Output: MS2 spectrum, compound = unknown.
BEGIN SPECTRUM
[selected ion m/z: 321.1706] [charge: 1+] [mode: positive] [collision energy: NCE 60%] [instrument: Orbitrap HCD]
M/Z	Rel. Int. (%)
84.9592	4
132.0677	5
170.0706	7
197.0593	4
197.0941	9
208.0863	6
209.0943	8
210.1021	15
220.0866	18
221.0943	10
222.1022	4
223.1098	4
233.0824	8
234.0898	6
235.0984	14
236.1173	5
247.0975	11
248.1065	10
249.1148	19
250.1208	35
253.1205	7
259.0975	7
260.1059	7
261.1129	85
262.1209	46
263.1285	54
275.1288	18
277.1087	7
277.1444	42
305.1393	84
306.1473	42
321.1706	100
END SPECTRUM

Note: [M+H]+ assumed; M = 321.1706 - 1.0073 = 320.1633 Da.
Against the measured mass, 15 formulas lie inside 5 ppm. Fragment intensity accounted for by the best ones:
C9H18F2N10O 0.0 ppm, 93%
C11H24N6O3S +0.8 ppm, 97%
C19H20N4O -1.2 ppm, 97%
Fragment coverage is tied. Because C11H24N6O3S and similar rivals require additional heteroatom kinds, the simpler C19H20N4O is chosen (-1.2 ppm; RDBE 12).
Given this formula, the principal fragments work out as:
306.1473 C18H18N4O+, loss of a methyl radical (CH3)
305.1393 C18H17N4O+, loss of CH4
277.1444 C17H17N4+, loss of C2H4O
275.1288 C17H15N4+, loss of C2H6O
263.1285 C16H15N4+, loss of C3H6O
261.1129 C16H13N4+, loss of C3H8O
220.0866 C14H10N3+, loss of C5H11NO
The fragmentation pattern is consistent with CC(C)c1cc(N2CCOCC2)n2c(nc3ccccc32)c1C#N, formula C19H20N4O.
